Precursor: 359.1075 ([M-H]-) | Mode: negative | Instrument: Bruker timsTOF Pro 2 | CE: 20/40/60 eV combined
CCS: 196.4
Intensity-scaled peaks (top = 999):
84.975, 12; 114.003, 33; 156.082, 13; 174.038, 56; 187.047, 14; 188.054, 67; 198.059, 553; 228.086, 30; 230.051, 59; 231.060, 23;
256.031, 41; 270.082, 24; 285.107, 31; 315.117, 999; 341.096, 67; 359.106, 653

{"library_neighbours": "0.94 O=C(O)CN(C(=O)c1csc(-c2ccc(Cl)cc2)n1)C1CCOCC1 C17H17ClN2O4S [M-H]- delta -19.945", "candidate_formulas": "C9H19F6N4O2P (-0.6 ppm), C18H20N2O4S (+1.1 ppm), C11H25N2O7PS (+7.7 ppm); 106 CHNOPSFCl formulas within 10 ppm", "formula": "C18H20N2O4S", "neutral_losses": "H2O (water) to 341.096; CO2 (carbon dioxide) to 315.117", "smiles": "Cc1ccc(-c2nc(C(=O)N(CC(=O)O)C3CCOCC3)cs2)cc1"}
